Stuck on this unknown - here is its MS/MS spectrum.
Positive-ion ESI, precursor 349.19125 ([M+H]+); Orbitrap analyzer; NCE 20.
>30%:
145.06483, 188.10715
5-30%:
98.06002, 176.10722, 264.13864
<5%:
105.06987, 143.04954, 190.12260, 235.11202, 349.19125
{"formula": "C22H24N2O2", "smiles": "O=C(NCc1ccc(CN2CCCC2=O)cc1)c1cccc2c1CCC2"}
